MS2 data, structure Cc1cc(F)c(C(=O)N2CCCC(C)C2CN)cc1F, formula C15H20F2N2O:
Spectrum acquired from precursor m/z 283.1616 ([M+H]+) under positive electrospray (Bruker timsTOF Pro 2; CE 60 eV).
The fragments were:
77.0395 = 4; 95.0862 = 3 (C7H11+); 98.0971 = 2 (C6H12N+); 101.0204 = 22; 107.0298 = 15; 112.1128 = 3 (C7H14N+); 127.0362 = 100 (C7H5F2+); 155.0320 = 96 (C8H5F2O+)
CCS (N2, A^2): 166.6
